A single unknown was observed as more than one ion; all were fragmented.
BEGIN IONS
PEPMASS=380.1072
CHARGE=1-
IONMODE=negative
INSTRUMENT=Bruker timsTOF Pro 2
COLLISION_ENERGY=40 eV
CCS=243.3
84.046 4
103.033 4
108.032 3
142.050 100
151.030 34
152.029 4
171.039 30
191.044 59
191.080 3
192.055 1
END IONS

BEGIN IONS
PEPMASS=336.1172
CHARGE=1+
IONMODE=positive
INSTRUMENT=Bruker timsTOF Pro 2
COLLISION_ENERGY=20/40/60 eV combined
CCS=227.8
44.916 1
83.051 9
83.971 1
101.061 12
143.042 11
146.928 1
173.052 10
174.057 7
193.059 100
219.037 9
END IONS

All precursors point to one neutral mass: 335.1090 from 380.1072 as [M+HCOO]-; 335.1099 from 336.1172 as [M+H]+.
Q: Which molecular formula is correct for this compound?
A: C13H16F3N3O4
Q: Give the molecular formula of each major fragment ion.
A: from the [M+H]+ precursor, 219.037 C8H6F3N2O2+; 193.059 C7H8F3N2O+; 173.052 C7H7F2N2O+; 143.042 C6H5F2N2+; 101.061 C5H9O2+
Q: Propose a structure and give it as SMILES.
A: O=C(Nc1cccn(CC(F)(F)F)c1=O)NC1(CO)CCOC1
Q: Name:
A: 3-[3-(hydroxymethyl)oxolan-3-yl]-1-[2-oxo-1-(2,2,2-trifluoroethyl)-1,2-dihydropyridin-3-yl]urea
